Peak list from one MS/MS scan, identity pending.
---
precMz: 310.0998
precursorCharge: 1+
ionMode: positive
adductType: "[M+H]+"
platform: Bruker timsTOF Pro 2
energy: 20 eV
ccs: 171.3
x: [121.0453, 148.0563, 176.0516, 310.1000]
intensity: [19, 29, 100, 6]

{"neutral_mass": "309.0914", "formula": "C17H12FN3O2", "smiles": "Cc1ccn(Cc2coc(-c3cccc(F)c3)n2)c(=O)c1C#N", "name": "1-{[2-(3-fluorophenyl)-1,3-oxazol-4-yl]methyl}-4-methyl-2-oxo-1,2-dihydropyridine-3-carbonitrile"}
